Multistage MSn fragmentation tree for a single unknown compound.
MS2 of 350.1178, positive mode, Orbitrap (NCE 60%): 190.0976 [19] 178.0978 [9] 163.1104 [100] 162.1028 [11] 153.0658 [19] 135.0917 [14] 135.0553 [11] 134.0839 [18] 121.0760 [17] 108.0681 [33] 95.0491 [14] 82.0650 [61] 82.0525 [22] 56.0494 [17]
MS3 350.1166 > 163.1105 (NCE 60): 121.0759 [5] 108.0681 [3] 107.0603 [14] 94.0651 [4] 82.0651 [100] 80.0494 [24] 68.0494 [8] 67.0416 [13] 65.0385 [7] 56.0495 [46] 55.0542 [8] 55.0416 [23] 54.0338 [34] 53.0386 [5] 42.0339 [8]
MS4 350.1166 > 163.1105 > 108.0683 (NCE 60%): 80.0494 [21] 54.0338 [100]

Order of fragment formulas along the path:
C16H20N3O4S+ -(C7H7O4S)-> C9H13N3+ -(C3H5N)-> C6H8N2+
Question: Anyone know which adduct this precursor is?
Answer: [M+H]+
Question: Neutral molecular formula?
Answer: C16H19N3O4S
Question: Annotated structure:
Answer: Cc1[nH]c(C2CCN(S(=O)(=O)c3ccccc3)CC2)nc1C(=O)O
